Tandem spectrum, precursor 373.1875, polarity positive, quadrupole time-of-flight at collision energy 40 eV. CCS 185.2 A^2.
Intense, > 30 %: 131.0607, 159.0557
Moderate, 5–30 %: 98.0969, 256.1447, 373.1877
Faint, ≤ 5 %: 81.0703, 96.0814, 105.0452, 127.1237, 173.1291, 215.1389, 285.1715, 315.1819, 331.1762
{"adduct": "[M+H]+", "formula": "C19H24N4O4", "smiles": "CC(=O)N(CC(=O)O)C1CCCN(C(=O)Cc2cn3ccccc3n2)CC1"}
